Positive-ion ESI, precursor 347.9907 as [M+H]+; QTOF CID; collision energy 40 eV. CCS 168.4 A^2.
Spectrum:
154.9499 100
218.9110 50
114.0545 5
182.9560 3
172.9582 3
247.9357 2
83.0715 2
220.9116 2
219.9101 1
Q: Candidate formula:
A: C12H14BrNO4S
Q: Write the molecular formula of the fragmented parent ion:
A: C12H15BrNO4S+
Q: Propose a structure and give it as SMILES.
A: O=C(O)CN(CC1CC1)S(=O)(=O)c1ccc(Br)cc1
